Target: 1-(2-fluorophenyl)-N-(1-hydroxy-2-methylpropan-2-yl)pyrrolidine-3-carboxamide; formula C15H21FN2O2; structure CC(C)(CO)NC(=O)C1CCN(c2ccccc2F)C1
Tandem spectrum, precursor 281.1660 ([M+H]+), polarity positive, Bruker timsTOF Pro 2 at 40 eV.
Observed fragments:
69.034 (33, C4H5O+), 72.081 (22, C4H10N+), 122.040 (319, C7H5FN+), 124.056 (84, C7H7FN+), 136.056 (22, C8H7FN+), 140.107 (27, C8H14NO+), 162.072 (139, C10H9FN+), 164.088 (999, C10H11FN+), 174.071 (39, C11H9FN+), 190.066 (26, C11H9FNO+), 191.099 (66, C11H12FN2+), 192.082 (59, C11H11FNO+)
Collision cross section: 166.9
